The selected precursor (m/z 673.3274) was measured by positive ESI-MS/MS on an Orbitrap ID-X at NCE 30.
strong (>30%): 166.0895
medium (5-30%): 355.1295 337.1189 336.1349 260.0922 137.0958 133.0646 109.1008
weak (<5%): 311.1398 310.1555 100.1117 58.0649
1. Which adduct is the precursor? [M+H-H2O]+
2. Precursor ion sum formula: C34H49N4O8S+
3. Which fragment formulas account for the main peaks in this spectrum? 166.0895 C6H16NO2S+; 100.1117 C6H14N+; 58.0649 C3H8N+
4. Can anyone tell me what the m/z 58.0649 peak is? C3H8N+
5. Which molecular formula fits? C34H50N4O9S
6. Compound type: Phenylpropanoids and polyketides / Macrolide lactams
7. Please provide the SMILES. CCN(CC)CCS(=O)(=O)C1CCN2C(=O)c3coc(n3)CC(=O)CC(O)C=C(C)C=CCNC(=O)C=CC(C)C(C(C)C)OC(=O)C12
8. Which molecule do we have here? Dalfopristin
